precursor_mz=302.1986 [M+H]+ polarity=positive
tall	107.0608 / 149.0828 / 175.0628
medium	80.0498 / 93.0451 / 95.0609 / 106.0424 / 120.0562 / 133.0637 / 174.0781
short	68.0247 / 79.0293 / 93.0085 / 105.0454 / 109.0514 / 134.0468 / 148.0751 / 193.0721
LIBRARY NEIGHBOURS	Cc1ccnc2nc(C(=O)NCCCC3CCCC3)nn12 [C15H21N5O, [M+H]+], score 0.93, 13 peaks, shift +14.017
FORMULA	C16H23N5O
FRAGMENTS	175.0628 C8H7N4O+, 174.0781 C8H8N5+, 149.0828 C7H9N4+, 80.0498 C5H6N+
SMILES	n1c(C)cc(C)n2nc(C(=O)NCCCC3CCCC3)nc12
INSTRUMENT	Bruker timsTOF Pro 2
COLLISION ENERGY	60 eV
CCS	183.7
